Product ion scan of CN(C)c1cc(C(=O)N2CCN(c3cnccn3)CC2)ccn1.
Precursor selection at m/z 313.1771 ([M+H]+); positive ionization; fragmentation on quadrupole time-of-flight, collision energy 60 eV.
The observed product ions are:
30-100%: [94.0653; 122.0840 [C7H10N2+]]
5-30%: [78.0335 [C5H4N+]; 79.0287 [C4H3N2+]; 79.0414 [C5H5N+]; 80.0494 [C5H6N+]; 93.0577; 107.0599 [C6H7N2+]; 108.0683 [C6H8N2+]; 120.0553 [C6H6N3+]; 121.0763 [C7H9N2+]; 136.0991 [C8H12N2+]; 148.0882 [C8H10N3+]]
0-5%: [119.0612 [C7H7N2+]; 137.1068; 164.1176 [C9H14N3+]]
Ion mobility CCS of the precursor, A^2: 182.1
